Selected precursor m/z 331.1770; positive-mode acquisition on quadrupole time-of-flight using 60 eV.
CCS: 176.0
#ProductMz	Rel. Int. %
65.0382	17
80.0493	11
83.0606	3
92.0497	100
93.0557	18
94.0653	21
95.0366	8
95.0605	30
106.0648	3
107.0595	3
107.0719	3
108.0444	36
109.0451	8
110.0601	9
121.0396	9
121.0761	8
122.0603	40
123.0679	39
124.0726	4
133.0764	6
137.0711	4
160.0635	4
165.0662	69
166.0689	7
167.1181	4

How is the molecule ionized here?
[M+H]+
Empirical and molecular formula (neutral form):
C17H22N4O3
Report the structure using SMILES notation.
COc1ccncc1CNC(=O)C1CCCOC1c1cnn(C)c1
